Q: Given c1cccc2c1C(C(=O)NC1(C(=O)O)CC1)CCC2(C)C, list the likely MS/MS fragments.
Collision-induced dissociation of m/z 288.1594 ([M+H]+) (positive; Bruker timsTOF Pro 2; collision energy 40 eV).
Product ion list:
S > 30 %	117.070 [C9H9+], 159.117 [C12H15+]
M 5–30 %	131.086 [C10H11+]
W ≤ 5 %	91.054 [C7H7+], 115.054 [C9H7+]
CCS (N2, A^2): 165.5
